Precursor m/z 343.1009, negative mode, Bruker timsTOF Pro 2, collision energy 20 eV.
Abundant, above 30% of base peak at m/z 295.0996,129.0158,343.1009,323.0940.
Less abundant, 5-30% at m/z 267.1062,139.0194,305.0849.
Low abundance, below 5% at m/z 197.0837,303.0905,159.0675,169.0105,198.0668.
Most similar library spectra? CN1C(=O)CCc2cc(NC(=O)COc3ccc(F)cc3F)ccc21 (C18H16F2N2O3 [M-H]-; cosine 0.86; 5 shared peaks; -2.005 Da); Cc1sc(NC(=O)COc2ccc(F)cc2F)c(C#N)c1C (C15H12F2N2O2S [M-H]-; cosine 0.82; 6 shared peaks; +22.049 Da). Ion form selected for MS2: [M-H]-. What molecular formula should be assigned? C17H14F2N4O2. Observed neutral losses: FH (hydrogen fluoride) to 323.0940. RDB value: 12. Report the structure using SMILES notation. Cn1cnnc1-c1ccccc1NC(=O)COc1ccc(F)cc1F.
